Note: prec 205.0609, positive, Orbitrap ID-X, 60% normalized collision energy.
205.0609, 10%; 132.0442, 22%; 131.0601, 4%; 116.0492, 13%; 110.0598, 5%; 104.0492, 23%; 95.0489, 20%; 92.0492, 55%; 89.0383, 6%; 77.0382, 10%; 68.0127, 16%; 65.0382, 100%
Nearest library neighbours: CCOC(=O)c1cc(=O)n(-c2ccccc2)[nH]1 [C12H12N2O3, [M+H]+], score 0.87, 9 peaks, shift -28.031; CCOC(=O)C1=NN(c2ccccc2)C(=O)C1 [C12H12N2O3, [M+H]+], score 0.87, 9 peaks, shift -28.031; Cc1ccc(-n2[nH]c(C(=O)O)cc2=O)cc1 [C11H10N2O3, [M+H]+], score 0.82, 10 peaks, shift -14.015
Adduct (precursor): [M+H]+
Proposed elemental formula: C10H8N2O3
Which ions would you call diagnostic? 77.0382 = phenyl
Structure, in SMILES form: c1(=O)cc(C(=O)O)[nH]n1-c1ccccc1
